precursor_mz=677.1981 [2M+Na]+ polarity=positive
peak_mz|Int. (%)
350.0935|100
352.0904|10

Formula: C17H17N3O2S
Precursor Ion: C34H34N6NaO4S2+
Fragments: 350.0935 C17H17N3NaO2S+
Rdbe: 11
Instrument: Bruker timsTOF Pro 2
Collision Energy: 20 eV
Ccs: 268.0
